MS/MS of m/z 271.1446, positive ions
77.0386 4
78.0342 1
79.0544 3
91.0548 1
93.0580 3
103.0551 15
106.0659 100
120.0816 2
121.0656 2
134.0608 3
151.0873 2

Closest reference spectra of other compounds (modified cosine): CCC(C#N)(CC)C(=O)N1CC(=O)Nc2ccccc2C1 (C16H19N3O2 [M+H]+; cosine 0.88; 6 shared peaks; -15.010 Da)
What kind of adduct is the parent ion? [M+H]+
Formula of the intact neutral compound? C16H18N2O2
Which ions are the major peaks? 106.0659 C7H8N+; 103.0551 C8H7+; 77.0386 C6H5+
Any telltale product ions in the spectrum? 77.0386 = phenyl
DBE: 9
Structural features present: amide; alcohol; benzene ring; pyridine
Structural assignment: O=C(CCc1ccncc1)NC(CO)c1ccccc1
Which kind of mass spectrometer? Bruker timsTOF Pro 2
CE: 40 eV
Collision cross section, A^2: 165.1
